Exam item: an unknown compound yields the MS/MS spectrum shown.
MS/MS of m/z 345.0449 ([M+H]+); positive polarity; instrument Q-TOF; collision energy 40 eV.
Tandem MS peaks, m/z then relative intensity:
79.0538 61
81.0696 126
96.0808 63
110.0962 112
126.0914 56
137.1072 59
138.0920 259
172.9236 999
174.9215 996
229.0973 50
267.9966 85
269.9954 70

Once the [M+H]+ adduct is accounted for, M = 345.0449 - 1.0073 = 344.0376 Da.
Allowing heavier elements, C13H17BrN2O4 fits at +1.3 ppm (RDBE 6).
Candidate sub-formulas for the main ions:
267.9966 C11H11BrNO2+, loss of C2H7NO2
172.9236 C5H2BrO2+, loss of C8H16N2O2
138.0920 C8H12NO+, loss of C5H6BrNO3
110.0962 C7H12N+, loss of C6H6BrNO4
81.0696 C6H9+, loss of C7H9BrN2O4
Substructure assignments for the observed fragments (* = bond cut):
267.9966 *CC1(*)CCCN(C(=O)c2occc2Br)C1
172.9236 *C(=O)c1occc1Br
Our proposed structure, CNC(=O)CC1(O)CCCN(C(=O)c2occc2Br)C1, matches the formula C13H17BrN2O4.
